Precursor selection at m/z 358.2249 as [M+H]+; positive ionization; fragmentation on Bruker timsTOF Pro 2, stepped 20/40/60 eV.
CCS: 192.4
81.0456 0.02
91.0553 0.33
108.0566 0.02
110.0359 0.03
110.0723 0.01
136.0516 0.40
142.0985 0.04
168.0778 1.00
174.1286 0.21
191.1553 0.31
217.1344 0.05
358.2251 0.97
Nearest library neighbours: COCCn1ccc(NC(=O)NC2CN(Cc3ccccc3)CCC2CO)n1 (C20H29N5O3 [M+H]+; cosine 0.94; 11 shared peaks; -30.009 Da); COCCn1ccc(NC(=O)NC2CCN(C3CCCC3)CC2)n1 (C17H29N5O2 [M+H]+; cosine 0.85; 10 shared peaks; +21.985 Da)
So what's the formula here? C19H27N5O2
What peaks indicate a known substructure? 91.0553 = benzyl/tropylium
Putative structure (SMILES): COCCn1ccc(NC(=O)NC2CCN(Cc3ccccc3)CC2)n1
